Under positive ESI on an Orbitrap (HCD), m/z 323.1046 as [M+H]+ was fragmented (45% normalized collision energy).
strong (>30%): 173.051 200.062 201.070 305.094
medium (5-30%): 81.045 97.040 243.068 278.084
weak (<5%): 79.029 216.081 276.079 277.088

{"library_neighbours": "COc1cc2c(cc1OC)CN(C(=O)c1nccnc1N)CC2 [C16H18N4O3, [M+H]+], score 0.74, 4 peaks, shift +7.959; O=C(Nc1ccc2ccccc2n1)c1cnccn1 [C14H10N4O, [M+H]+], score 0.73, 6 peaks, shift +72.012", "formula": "C16H11FN6O", "smiles": "O=C(NNc1nc2cc(F)ccc2n2cccc12)c1cnccn1"}
